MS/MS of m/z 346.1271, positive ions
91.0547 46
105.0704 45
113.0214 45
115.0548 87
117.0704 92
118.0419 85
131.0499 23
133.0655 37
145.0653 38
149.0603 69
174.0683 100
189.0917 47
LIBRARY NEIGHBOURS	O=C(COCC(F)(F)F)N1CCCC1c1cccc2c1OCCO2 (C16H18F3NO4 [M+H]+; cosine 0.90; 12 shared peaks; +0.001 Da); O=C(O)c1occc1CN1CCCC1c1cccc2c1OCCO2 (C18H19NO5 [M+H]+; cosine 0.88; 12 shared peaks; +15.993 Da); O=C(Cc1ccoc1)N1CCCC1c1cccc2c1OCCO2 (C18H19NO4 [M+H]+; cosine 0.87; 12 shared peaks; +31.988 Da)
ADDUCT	[M+H]+
FORMULA	C16H18F3NO4
FRAGMENTS	117.0704 C9H9+, 105.0704 C8H9+, 91.0547 C7H7+
SMILES	O=C(COCC(F)(F)F)N1CCCC1c1ccc2c(c1)OCCO2
INSTRUMENT	Bruker timsTOF Pro 2
COLLISION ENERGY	60 eV
CCS	172.5
